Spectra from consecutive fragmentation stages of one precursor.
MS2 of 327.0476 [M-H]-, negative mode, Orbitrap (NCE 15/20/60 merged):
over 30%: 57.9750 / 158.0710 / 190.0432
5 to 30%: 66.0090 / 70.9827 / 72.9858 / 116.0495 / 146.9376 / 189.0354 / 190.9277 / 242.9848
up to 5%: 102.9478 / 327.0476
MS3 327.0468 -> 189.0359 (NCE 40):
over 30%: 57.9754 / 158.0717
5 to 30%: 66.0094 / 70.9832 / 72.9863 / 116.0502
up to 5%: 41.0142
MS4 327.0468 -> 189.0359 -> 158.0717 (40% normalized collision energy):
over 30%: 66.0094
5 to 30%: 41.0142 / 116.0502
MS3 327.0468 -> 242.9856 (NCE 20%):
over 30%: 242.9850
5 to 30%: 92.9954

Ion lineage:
C16H12ClN4S- -(C7H5ClN)-> C9H7N3S-
FORMULA: C16H13ClN4S
SMILES: Clc1ccccc1C1Nn2c(Cc3ccccc3)nnc2S1
